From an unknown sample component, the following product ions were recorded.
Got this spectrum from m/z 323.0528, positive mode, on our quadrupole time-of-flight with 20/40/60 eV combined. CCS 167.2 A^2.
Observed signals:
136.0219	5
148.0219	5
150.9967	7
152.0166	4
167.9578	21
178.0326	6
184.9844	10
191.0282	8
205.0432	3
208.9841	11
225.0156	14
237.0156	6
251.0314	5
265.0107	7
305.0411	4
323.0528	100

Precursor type [M+H]+; M(neutral) = 323.0528 - 1.0073 = 322.0455 Da.
Formula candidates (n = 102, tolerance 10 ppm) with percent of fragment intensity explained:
C11H15FN2O4S2 -0.6 ppm, 61%
C12H14ClF2N2O2P +1.8 ppm, 77%
C8H13F3N2O6S +2.7 ppm, 93%
C14H14N2O3S2 +2.9 ppm, 100%
C10H13F2N4O2PS -3.0 ppm, 62%
Since C14H14N2O3S2 explains more fragment intensity than any rival, it was chosen (+2.9 ppm, RDBE 9).
Product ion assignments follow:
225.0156 C9H9N2OS2+, loss of C5H6O2
208.9841 C8H5N2OS2+, loss of C6H10O2
191.0282 C9H7N2OS+, loss of C5H8O2S
184.9844 C6H5N2OS2+, loss of C8H10O2
167.9578 C6H2NOS2+, loss of C8H13NO2
The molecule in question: 2-[(5-methyl-2-oxooxolan-3-yl)sulfanyl]-3-(prop-2-en-1-yl)-3H,4H-thieno[3,2-d]pyrimidin-4-one (C14H14N2O3S2), SMILES C=CCn1c(SC2CC(C)OC2=O)nc2ccsc2c1=O.
